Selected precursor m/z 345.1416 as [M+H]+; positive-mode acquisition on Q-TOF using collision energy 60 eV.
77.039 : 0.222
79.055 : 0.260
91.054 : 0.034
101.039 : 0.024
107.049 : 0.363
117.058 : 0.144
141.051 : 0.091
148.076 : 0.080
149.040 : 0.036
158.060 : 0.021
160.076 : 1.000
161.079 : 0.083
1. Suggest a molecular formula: C19H18F2N2O2
2. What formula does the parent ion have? C19H19F2N2O2+
3. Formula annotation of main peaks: 160.076 C10H10NO+; 141.051 C8H7F2+; 117.058 C8H7N+; 91.054 C7H7+
4. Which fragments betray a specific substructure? 91.054 = benzyl/tropylium
5. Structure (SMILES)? Cc1cccc2oc(CCNC(=O)Cc3cccc(C(F)F)c3)nc12
